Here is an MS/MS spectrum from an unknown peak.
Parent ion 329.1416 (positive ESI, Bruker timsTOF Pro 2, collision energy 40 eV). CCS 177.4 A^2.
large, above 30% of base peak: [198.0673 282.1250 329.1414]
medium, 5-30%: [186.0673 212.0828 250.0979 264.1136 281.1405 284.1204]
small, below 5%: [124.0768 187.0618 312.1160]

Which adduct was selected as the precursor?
[M+H]+
State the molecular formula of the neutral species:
C17H17FN4O2
Substructures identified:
amide, benzene ring, piperidine, furan, pyrimidine
What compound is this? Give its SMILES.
NC(=O)C(F)C1CCN(c2ncnc3c2oc2ccccc23)CC1
